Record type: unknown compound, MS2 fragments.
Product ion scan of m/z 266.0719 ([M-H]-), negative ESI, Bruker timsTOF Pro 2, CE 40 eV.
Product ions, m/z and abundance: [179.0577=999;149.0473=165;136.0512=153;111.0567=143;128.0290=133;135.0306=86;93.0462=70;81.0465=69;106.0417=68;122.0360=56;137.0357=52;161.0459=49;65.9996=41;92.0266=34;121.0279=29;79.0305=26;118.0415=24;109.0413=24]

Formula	C10H13N5O2S
Smiles	CCc1nnc(NC(=O)c2cnn(CCO)c2)s1
